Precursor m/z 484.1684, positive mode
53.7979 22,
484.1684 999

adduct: [M+H]+
candidate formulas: C28H25N3O3S (-1.1 ppm), C13H35ClN7O4PS2 (-1.4 ppm), C18H26ClF4N7S (+3.3 ppm), C25H32ClF2NS2 (-4.5 ppm), C20H26FN5O6S (+4.8 ppm); 157 CHNOPSFCl formulas within 5 ppm
formula: C28H25N3O3S
instrument: Orbitrap ID-X
collision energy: 20% (normalized)
